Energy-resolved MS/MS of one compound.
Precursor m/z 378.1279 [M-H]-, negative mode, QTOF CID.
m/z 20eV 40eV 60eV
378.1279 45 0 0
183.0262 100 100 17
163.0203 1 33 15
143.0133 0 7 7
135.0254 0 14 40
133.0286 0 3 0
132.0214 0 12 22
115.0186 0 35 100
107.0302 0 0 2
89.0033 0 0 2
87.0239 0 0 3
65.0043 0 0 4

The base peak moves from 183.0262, C9H5F2O2-, at the lowest energy to 115.0186, C8H3O-, at the highest.
Question: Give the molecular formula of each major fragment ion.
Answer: 183.0262 C9H5F2O2-; 163.0203 C9H4FO2-; 135.0254 C8H4FO-; 115.0186 C8H3O-
Question: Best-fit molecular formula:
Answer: C18H19F2N3O4
Question: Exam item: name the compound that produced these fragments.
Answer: 6-(difluoromethoxy)-N-[1-(2-methoxyethyl)-3,5-dimethyl-1H-pyrazol-4-yl]-1-benzofuran-2-carboxamide
Question: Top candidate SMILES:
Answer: COCCn1nc(C)c(NC(=O)c2cc3ccc(OC(F)F)cc3o2)c1C
